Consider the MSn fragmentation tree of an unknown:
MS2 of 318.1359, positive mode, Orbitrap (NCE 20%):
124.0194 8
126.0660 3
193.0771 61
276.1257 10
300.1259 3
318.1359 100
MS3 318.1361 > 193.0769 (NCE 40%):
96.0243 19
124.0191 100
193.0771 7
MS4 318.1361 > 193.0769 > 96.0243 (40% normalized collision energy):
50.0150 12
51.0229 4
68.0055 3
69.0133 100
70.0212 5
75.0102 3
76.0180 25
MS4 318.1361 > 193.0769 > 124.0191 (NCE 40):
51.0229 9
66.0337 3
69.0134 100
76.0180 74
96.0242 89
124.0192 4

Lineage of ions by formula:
C15H17FN5O2+ -(C5H7N3O)-> C10H10FN2O+ -(C5H7NO)-> C5H3FN+
C15H17FN5O2+ -(C5H7N3O)-> C10H10FN2O+ -(C4H7N)-> C6H3FNO+
Ionized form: [M+H]+. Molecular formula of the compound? C15H16FN5O2. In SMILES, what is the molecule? CC(=O)Nc1cnn(C2CCN(C(=O)c3ccncc3F)C2)c1.
